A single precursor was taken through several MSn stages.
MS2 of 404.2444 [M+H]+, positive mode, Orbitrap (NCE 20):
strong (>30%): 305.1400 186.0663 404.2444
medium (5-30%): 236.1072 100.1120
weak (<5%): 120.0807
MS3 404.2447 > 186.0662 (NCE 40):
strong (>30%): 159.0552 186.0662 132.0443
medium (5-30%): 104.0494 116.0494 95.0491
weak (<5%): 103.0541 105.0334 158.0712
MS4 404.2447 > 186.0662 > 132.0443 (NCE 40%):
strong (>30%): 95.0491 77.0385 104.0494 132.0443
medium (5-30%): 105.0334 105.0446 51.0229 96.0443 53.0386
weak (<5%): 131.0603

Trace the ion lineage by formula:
C24H30N5O+ -(C14H22N2)-> C10H8N3O+ -(C2H2N2)-> C8H6NO+
FORMULA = C24H29N5O
SMILES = CC1CCN(C(CNC(=O)c2ccccc2Cn2cncn2)c2ccccc2)CC1
